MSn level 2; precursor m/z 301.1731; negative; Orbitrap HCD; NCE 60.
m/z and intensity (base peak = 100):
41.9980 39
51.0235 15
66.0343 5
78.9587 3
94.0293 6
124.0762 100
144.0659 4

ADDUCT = [M-H]-
NEUTRAL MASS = 302.1806
PRECURSOR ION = C15H23F2N2O2-
FRAGMENTS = 124.0762 C7H10NO-; 94.0293 C5H4NO-; 66.0343 C4H4N-; 51.0235 C4H3-; 41.9980 CNO-
FORMULA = C15H24F2N2O2
GROUPS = amide
SMILES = FC1(F)C(C)C1C(=O)NC1CCCC(C(=O)NC(C)C)C1
